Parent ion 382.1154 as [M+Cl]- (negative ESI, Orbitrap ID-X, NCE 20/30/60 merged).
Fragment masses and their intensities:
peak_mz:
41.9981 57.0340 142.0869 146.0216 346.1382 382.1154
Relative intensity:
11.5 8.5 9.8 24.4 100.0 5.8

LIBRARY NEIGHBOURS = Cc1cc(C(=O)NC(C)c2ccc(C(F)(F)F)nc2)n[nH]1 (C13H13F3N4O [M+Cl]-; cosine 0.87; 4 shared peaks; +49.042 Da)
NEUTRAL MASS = 347.1457
FORMULA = C15H20F3N3O3
NEUTRAL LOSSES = ClH (hydrogen chloride) to 346.1382
SMILES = CC1COCC(CO)(CNC(=O)c2ccnc(C(F)(F)F)c2)N1C
